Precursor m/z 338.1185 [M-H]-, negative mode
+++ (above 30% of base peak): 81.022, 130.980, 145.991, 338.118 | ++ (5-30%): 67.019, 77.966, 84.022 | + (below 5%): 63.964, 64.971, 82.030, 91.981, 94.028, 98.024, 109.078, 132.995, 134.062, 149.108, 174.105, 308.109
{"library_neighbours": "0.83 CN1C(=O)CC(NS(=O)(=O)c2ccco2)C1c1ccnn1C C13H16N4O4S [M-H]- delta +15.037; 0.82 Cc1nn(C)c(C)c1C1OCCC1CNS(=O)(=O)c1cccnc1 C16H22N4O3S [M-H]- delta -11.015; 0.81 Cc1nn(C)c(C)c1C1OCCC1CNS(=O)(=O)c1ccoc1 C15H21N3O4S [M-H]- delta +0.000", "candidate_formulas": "C15H21N3O4S (+1.5 ppm), C17H23Cl2N3 (-3.3 ppm), C16H22FN3S2 (+5.5 ppm), C21H16F3N (+6.8 ppm), C12H17N7O5 (-9.8 ppm); 59 CHNOPSFCl formulas within 10 ppm", "formula": "C15H21N3O4S", "groups": "sulfonamide; furan; pyrazole", "smiles": "Cc1nn(C)c(C)c1C1OCCC1CNS(=O)(=O)c1ccco1", "name": "N-{[(2S,3R)-2-(1,3,5-trimethyl-1H-pyrazol-4-yl)oxolan-3-yl]methyl}furan-2-sulfonamide", "instrument": "Bruker timsTOF Pro 2", "collision_energy": "40 eV", "ccs": "179.6"}
